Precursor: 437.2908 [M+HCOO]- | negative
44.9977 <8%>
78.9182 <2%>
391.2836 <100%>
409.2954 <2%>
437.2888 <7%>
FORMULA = C24H40O4
FRAGMENTS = 391.2836 C24H39O4-, 44.9977 CHO2-
CLASS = Steroids and steroid derivatives / Bile acids, alcohols and derivatives
GROUPS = carboxylic acid; alcohol; steroid-type tetracycle
SMILES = CC(CCC(=O)O)C1CCC2C3C(O)CC4CC(O)CCC4(C)C3CCC12C
REPORTED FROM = Homo sapiens
INSTRUMENT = Orbitrap ID-X, MSn scans merged into one pseudo-MS2
COLLISION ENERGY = NCE 15/20/40/60 merged
